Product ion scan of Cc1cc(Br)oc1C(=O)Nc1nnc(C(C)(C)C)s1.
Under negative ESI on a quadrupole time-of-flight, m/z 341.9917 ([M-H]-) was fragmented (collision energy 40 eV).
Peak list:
s, > 30 %:
78.9188 [Br-], 226.9465
m, 5–30 %:
119.0250
Ion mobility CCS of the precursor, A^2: 176.2
